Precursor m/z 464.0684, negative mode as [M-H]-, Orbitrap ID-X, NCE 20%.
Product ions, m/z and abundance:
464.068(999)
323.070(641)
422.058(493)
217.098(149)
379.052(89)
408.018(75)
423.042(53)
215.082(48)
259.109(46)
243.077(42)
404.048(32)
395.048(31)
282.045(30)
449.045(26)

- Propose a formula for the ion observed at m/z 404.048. C18H15ClN3O4S-
- Detected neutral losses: C2H2O (ketene) to 422.058
- Empirical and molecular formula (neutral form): C20H20ClN3O6S
- RDBE: 12
- Identify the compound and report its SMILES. COc1ccc(Cl)cc1NS(=O)(=O)c1cc(-c2c(C)noc2NC(C)=O)ccc1OC
- Compound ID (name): N-(4-{3-[(5-CHLORO-2-METHOXYPHENYL)SULFAMOYL]-4-METHOXYPHENYL}-3-METHYL-1,2-OXAZOL-5-YL)ACETAMIDE
